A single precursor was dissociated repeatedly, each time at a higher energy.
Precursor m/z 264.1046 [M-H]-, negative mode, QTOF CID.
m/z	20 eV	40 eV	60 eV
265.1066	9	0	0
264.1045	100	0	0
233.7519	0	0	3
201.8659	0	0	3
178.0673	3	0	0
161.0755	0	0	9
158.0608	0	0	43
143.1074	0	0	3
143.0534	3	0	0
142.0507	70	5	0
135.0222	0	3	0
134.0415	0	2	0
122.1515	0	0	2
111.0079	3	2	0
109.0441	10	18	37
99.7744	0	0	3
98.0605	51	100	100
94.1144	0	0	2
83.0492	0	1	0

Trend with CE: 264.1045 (C14H15FNO3-) dominant early, 98.0605 (C5H8NO-) dominant late.
Fragments	158.0608 C10H8NO-, 142.0507 C6H8NO3-, 109.0441 C7H6F-, 98.0605 C5H8NO-
Formula	C14H16FNO3
Smiles	CN(CCc1ccc(F)cc1)C(=O)C1CC1C(=O)O
